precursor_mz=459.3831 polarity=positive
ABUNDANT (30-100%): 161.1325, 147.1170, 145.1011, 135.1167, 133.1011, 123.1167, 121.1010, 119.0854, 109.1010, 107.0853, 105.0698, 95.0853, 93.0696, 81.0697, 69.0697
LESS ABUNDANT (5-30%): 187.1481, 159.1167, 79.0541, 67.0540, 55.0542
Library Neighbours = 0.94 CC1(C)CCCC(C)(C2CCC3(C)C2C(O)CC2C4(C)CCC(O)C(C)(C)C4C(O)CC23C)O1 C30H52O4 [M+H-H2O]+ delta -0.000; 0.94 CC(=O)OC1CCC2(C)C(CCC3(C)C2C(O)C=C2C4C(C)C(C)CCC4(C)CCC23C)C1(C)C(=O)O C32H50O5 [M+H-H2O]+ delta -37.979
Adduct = [M+H-H2O]+
Formula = C30H52O4
Class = Prenol lipids / Triterpenoids
Name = Protopanaxatriol
Smiles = CC(C)=CCCC(C)(O)C1CCC2(C)C1C(O)CC1C3(C)CCC(O)C(C)(C)C3C(O)CC12C
Reported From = Panax ginseng
Instrument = Orbitrap ID-X
Collision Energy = 60% (normalized)
